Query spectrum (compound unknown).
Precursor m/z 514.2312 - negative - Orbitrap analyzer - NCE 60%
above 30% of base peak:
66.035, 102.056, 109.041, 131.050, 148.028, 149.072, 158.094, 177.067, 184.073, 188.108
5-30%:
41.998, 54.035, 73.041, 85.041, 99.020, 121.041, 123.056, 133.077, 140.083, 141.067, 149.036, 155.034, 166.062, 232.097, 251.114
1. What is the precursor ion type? [M-H]-
2. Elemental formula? C25H33N5O7
3. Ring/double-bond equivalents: 12
4. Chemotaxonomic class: Peptidomimetics / Hybrid peptides
5. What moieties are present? carboxylic acid, amide, alcohol, benzene ring
6. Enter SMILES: c1cccc(C(CC(=O)NC(CC)C(=O)O)NC(=O)C(CO)NC(=O)C(CC)NC(=O)c2ccc[nH]2)c1
7. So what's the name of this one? Asterinin D
8. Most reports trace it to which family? Asteraceae
